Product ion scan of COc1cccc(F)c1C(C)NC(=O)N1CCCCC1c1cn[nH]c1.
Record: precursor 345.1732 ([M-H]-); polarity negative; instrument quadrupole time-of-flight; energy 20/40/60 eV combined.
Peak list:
154.0674 100
345.1752 55
111.0257 34
176.0819 26
150.1040 18
106.0542 12
95.0296 6
